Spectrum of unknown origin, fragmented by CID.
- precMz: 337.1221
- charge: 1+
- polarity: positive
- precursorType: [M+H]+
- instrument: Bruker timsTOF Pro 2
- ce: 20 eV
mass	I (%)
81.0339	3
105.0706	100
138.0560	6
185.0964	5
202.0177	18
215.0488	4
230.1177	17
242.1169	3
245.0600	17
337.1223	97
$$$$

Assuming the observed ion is [M+H]+, M is 337.1221 - 1.0073 = 336.1148 Da.
formula_candidates=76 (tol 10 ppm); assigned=C16H20N2O4S; error=+1.3 ppm; rdbe=8
Fragment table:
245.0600 C9H13N2O4S+, loss of C7H8
230.1177 C14H16NO2+, loss of C2H5NO2S
202.0177 C7H8NO4S+, loss of C9H13N
138.0560 C7H8NO2+, loss of C9H13NO2S
105.0706 C8H9+, loss of C8H12N2O4S
The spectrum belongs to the C16H20N2O4S compound Cc1ccccc1CN(C)C(=O)c1ccc(CNS(C)(=O)=O)o1.
